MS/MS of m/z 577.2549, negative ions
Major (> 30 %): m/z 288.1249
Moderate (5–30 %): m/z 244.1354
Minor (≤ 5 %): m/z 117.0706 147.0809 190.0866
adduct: [2M-H]-
formula: C16H19NO4
precursor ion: C32H37N2O8-
rdbe: 8
smiles: COc1cccc(C2CC2C(=O)N2CCC(C(=O)O)C2)c1
name: 1-[2-(3-methoxyphenyl)cyclopropanecarbonyl]pyrrolidine-3-carboxylic acid
instrument: Bruker timsTOF Pro 2
collision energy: stepped 20/40/60 eV
ccs: 234.2
